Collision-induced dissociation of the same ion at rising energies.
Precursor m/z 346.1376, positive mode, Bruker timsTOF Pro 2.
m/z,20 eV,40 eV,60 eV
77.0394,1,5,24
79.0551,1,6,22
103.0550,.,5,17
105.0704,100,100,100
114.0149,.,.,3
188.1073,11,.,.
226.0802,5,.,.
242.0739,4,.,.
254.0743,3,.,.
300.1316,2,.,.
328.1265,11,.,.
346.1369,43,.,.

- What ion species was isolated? [M+H]+
- Deduce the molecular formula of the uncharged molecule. C18H17F2N3O2
- SMILES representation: Cc1ccc(CN2CCC(NC(=O)c3ncc(F)cc3F)C2=O)cc1
- Exam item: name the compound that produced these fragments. 3,5-difluoro-N-{1-[(4-methylphenyl)methyl]-2-oxopyrrolidin-3-yl}pyridine-2-carboxamide
